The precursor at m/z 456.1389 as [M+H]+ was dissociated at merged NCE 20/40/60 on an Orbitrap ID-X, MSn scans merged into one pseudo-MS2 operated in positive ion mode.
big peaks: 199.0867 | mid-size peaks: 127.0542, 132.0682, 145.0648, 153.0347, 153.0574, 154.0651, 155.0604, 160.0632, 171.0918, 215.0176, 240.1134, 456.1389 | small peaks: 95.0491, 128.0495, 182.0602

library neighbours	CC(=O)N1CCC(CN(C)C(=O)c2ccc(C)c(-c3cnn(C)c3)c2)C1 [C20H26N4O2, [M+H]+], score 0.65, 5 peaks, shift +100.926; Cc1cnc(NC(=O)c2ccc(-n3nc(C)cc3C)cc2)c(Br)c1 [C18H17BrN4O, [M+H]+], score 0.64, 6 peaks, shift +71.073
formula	C23H22FN3O4S
fragments	240.1134 C14H14N3O+; 215.0176 C9H8FO3S+; 199.0867 C12H11N2O+; 182.0602 C12H8NO+; 171.0918 C11H11N2+; 155.0604 C10H7N2+; 154.0651 C11H8N+; 128.0495 C9H6N+
class	Organoheterocyclic compounds > Benzoxazepines
smiles	Cc1c(C(=O)N2CCOc3ccc(-c4ccc(N)nc4)cc3C2)ccc(S(C)(=O)=O)c1F
